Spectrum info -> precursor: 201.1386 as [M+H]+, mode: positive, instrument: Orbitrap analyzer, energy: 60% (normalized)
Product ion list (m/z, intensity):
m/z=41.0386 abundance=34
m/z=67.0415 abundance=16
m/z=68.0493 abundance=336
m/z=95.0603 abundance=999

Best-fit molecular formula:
C13H16N2
Resolved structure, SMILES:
Cc1cccc(C(C)c2cnc[nH]2)c1C
Identify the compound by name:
4-[(1S)-1-(2,3-dimethylphenyl)ethyl]-1H-imidazole
